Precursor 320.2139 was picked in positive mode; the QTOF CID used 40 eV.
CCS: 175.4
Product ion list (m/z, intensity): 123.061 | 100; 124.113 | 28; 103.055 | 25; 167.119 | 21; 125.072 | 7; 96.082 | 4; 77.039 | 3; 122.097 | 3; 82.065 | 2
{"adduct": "[M+H]+", "neutral_mass": "319.2060", "precursor_ion": "C18H27FN3O+", "fragments": "167.119 C9H15N2O+; 124.113 C8H14N+; 123.061 C8H8F+", "diagnostic_ions": "77.039 = phenyl", "formula": "C18H26FN3O", "rdbe": "7", "groups": "tertiary amine, urea, benzene ring, piperidine, aryl fluoride", "smiles": "C=CCN1CCC(NC(=O)N(C)C(C)c2ccccc2F)CC1"}
